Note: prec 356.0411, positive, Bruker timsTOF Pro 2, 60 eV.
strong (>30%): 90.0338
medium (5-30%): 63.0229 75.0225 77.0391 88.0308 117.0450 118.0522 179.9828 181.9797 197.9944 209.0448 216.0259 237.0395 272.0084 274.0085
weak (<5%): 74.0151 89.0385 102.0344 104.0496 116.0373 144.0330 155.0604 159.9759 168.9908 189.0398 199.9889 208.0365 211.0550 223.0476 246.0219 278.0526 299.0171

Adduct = [M+H]+
Formula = C15H9ClF3N3O2
Groups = benzene ring; pyridine; trifluoromethyl; aryl chloride
Smiles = Cc1nc(-c2ccc(Oc3ncc(C(F)(F)F)cc3Cl)cc2)no1
